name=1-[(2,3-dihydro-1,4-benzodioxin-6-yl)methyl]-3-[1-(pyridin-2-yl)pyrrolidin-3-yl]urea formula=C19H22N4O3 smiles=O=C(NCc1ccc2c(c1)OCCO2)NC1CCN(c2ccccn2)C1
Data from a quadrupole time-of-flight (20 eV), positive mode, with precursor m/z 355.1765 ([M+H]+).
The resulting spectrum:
355.1769 55 C19H23N4O3+
190.0983 100 C10H12N3O+
164.1189 56 C9H14N3+
149.0603 55 C9H9O2+
147.0923 3 C9H11N2+
CCS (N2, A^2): 180.6
